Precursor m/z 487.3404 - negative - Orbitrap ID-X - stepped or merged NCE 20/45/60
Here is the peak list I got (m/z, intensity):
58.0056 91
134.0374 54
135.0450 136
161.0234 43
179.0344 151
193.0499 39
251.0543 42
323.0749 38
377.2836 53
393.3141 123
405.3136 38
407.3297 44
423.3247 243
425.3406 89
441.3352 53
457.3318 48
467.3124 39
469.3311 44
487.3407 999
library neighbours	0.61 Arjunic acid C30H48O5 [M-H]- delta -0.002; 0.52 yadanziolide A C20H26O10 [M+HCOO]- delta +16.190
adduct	[M-H]-
formula	C30H48O5
fragments	441.3352 C29H45O3-, 425.3406 C29H45O2-, 423.3247 C29H43O2-, 393.3141 C28H41O-, 377.2836 C27H37O-, 135.0450 C8H7O2-, 134.0374 C8H6O2-, 58.0056 C2H2O2-
